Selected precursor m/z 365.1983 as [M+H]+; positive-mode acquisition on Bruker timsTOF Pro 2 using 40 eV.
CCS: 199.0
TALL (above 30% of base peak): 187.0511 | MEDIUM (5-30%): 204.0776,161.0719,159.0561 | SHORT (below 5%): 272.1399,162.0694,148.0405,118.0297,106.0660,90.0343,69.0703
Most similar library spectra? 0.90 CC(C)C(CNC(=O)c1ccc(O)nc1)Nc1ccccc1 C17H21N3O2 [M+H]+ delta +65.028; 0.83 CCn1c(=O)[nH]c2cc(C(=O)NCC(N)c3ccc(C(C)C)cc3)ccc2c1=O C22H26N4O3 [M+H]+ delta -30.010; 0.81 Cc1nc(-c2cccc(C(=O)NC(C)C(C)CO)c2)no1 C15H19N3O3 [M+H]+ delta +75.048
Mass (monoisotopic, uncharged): 364.1899
Formula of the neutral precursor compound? C21H24N4O2
Peak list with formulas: 204.0776 C10H10N3O2+; 187.0511 C10H7N2O2+; 161.0719 C9H9N2O+; 159.0561 C9H7N2O+; 118.0297 C7H4NO+
Assigned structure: Cc1nnc(-c2cccc(C(=O)NCC(Nc3ccccc3)C(C)C)c2)o1
What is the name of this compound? 3-(5-methyl-1,3,4-oxadiazol-2-yl)-N-[3-methyl-2-(phenylamino)butyl]benzamide
